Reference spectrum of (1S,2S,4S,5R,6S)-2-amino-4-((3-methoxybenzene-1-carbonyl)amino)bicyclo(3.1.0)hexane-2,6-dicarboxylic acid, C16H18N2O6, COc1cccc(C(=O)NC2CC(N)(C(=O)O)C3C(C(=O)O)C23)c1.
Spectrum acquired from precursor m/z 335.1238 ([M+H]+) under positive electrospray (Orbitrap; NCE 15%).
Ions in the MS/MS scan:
|| Product m/z || I(rel) ||
|| 318.0979 || 100 ||
|| 135.0438 || 66 ||
|| 138.0547 || 27 ||
|| 335.1245 || 18 ||
|| 228.1023 || 17 ||
|| 300.0875 || 17 ||
|| 155.0813 || 14 ||
|| 152.0704 || 13 ||
|| 272.0926 || 8 ||
|| 256.0970 || 7 ||
|| 183.0765 || 6 ||
|| 148.0392 || 4 ||
